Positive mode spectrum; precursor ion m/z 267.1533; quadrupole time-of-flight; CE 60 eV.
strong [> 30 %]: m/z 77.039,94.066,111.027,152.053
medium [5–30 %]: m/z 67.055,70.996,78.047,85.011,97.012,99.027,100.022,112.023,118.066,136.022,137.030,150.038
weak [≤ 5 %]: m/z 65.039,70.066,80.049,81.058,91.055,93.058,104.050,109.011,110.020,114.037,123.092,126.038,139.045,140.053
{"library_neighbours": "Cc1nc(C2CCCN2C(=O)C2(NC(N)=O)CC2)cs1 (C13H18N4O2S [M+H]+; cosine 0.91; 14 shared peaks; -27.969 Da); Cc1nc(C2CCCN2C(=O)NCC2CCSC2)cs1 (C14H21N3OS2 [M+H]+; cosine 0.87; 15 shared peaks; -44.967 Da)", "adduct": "[M+H]+", "formula": "C14H22N2OS", "precursor_ion": "C14H23N2OS+", "smiles": "CCC(CC)C(=O)N1CCCC1c1csc(C)n1"}
